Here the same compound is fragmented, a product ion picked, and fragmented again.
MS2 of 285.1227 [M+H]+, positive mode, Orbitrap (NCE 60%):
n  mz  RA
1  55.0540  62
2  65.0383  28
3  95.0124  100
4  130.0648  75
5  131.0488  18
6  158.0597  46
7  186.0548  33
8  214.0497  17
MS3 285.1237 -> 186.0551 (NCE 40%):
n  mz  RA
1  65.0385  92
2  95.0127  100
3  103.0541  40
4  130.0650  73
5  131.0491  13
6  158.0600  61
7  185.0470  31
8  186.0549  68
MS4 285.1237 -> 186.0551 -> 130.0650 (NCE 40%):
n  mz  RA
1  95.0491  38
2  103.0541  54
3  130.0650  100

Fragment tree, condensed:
C16H17N2O3+ -(C5H9NO)-> C11H8NO2+ -(C2O2)-> C9H8N+
Assigned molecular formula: C16H16N2O3. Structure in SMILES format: O=C(Nc1cccc(C(=O)N2CCCC2)c1)c1ccco1.
